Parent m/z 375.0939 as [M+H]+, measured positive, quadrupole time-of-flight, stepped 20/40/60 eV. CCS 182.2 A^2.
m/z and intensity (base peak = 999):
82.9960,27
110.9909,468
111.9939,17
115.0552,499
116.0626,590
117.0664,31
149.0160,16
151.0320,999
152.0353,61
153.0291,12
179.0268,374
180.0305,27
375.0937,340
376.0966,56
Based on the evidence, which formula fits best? C19H19ClN2O2S. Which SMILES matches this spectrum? O=C(c1ccsc1)N1CCN(C(=O)C2(c3cccc(Cl)c3)CC2)CC1.
